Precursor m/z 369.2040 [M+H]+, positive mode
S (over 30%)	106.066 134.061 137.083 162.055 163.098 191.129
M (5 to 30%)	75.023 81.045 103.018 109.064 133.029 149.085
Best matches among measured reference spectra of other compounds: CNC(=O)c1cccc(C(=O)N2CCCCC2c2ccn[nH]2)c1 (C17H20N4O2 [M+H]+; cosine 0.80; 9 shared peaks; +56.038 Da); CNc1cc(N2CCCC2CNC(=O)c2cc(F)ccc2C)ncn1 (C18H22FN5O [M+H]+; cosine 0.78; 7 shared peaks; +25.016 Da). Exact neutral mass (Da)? 368.1961. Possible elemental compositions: C19H24N6O2 (+1.8 ppm), C18H37ClOS2 (-1.9 ppm), C18H29ClN4O2 (-3.2 ppm), C14H25ClN10 (+4.1 ppm); 53 CHNOPSFCl formulas within 10 ppm. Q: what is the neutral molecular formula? C19H24N6O2. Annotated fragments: 191.129 C10H15N4+; 162.055 C9H8NO2+; 106.066 C7H8N+. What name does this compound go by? N1-methyl-N3-({1-[6-(methylamino)pyrimidin-4-yl]pyrrolidin-2-yl}methyl)benzene-1,3-dicarboxamide. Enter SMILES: CNC(=O)c1cccc(C(=O)NCC2CCCN2c2cc(NC)ncn2)c1. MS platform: Bruker timsTOF Pro 2. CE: 60 eV. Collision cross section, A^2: 180.5.
